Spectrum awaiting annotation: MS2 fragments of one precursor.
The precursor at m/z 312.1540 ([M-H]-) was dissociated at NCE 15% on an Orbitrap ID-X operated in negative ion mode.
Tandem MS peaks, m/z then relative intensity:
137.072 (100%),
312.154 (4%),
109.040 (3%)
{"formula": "C15H21F2N3O2", "smiles": "CCOc1cccc(NC(=O)NC2(C)CCC(F)(F)CC2)n1"}
